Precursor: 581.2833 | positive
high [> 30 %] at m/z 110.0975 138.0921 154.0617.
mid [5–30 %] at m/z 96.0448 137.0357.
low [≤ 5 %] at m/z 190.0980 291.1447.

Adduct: [2M+H]+
Formula: C14H18N4O3
Fragments: 154.0617 C6H8N3O2+, 138.0921 C8H12NO+, 110.0975 C7H12N+
Rdbe: 8
Name: 5-methoxy-N-[1-(2-methylcyclopropyl)-5-oxopyrrolidin-3-yl]pyrimidine-2-carboxamide
Smiles: C1(NC(=O)c2ncc(OC)cn2)CC(=O)N(C2CC2C)C1
Instrument: Bruker timsTOF Pro 2
Collision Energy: 60 eV
Ccs: 232.4
